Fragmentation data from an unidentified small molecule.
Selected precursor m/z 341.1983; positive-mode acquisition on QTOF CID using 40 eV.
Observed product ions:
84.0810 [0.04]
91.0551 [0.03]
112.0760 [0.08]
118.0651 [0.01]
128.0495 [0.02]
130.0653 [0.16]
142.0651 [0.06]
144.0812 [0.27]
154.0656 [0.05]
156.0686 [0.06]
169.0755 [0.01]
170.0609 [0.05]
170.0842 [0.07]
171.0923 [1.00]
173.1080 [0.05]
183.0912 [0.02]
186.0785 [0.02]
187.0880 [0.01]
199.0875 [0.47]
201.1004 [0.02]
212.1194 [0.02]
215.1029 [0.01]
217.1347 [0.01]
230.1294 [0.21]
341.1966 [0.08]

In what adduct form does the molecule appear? [M+H]+
Elemental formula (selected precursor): C19H25N4O2+
What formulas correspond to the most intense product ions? 230.1294 C13H16N3O+, 199.0875 C12H11N2O+, 171.0923 C11H11N2+, 130.0653 C9H8N+, 112.0760 C6H10NO+
Assigned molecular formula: C19H24N4O2
Which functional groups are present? amide, lactam, aniline nitrogen, benzene ring, pyridine
Q: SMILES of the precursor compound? CN1CC(N(C)C(=O)c2cc(N(C)C)nc3ccccc23)CCC1=O
